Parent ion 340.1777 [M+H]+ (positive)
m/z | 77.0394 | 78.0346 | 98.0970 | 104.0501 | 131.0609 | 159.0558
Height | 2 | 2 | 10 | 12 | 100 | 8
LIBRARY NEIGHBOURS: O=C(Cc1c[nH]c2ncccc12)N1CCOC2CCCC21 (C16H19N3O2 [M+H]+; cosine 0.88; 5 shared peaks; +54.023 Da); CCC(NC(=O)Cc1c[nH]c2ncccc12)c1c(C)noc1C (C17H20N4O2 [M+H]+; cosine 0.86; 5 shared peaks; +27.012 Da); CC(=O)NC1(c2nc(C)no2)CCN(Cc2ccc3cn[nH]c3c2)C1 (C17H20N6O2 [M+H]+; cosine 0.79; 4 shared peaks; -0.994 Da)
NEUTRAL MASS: 339.1695
FORMULA: C18H21N5O2
FRAGMENTS: 159.0558 C9H7N2O+, 131.0609 C8H7N2+, 104.0501 C7H6N+, 98.0970 C6H12N+
RDBE: 11
SMILES: Cc1nc(C2CCCCCN2C(=O)Cc2c[nH]c3ncccc23)no1
INSTRUMENT: Bruker timsTOF Pro 2
COLLISION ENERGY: 60 eV
CCS: 187.3
